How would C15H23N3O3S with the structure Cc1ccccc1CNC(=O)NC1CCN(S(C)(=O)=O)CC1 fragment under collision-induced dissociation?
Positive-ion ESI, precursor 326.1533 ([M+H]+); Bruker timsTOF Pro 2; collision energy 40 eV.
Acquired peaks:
+++ over 30%: 84.0811 [C5H10N+], 105.0706 [C8H9+], 108.0122 [C2H6NO2S+], 162.0593 [C6H12NO2S+]. ++ 5 to 30%: 77.0390 [C6H5+], 83.0727 [C5H9N+], 164.0549, 179.0865. + up to 5%: 79.0547 [C6H7+], 82.0655 [C5H8N+], 103.0543 [C8H7+].
CCS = 171.8
